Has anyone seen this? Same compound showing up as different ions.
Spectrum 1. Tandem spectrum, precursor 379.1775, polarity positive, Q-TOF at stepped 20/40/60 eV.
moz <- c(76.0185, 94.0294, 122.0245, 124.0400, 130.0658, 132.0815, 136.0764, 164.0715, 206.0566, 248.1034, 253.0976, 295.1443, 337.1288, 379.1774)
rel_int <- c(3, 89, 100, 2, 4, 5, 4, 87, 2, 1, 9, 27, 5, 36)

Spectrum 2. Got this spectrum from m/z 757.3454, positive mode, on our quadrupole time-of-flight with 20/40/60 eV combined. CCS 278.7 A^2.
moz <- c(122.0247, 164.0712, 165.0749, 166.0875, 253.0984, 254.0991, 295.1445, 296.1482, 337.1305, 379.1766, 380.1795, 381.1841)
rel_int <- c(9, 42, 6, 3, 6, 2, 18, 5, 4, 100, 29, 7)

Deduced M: 378.1702 from 379.1775 as [M+H]+, 378.1691 from 757.3454 as [2M+H]+.
- Suggest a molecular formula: C21H22N4O3
- Label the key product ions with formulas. from the [M+H]+ precursor, 295.1443 C18H19N2O2+, 253.0976 C15H13N2O2+, 164.0715 C9H10NO2+, 122.0245 C6H4NO2+, 94.0294 C5H4NO+
- Write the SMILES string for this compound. c1cccc2c1CC(c1nnc(C)o1)N(C(=O)c1cncc(OC(C)C)c1)C2
